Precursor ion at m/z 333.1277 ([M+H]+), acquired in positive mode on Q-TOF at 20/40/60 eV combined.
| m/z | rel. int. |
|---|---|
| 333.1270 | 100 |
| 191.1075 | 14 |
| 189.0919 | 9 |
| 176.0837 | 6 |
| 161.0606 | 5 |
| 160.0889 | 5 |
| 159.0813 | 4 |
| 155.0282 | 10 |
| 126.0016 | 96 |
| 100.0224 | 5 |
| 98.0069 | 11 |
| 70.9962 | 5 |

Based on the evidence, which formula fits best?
C17H20N2O3S
2D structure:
O(C)c1cc(CC2CN(C(=O)c3scnc3C)C2)cc(OC)c1
